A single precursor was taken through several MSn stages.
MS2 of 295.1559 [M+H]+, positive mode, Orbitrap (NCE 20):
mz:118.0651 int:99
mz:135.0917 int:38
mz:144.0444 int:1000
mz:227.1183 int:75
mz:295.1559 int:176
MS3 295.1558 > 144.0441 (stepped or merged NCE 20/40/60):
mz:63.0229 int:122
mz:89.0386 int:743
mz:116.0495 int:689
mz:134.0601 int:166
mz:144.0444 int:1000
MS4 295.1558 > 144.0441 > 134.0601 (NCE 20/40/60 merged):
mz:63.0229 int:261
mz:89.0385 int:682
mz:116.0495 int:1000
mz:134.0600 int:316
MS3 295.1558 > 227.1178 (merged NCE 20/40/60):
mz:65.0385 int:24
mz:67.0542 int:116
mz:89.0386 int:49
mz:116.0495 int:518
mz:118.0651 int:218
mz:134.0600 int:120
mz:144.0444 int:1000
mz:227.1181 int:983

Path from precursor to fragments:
C17H19N4O+ -(C8H13N3)-> C9H6NO+
C17H19N4O+ -(C3H4N2)-> C14H15N2O+
What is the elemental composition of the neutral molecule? C17H18N4O. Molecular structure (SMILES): O=C(NC1CC(Cn2cccn2)C1)c1cc2ccccn2c1.
